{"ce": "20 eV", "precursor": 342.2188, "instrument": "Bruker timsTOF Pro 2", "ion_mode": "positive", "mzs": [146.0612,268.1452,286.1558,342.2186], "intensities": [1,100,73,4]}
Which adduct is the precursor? [M+H]+
Monoisotopic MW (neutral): 341.2103
MolecularFormula: C20H27N3O2
Can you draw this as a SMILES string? C(NC(=O)N(C)Cc1ccncc1)c1cccc(COC(C)(C)C)c1
Chemical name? 1-({3-[(tert-butoxy)methyl]phenyl}methyl)-3-methyl-3-[(pyridin-4-yl)methyl]urea
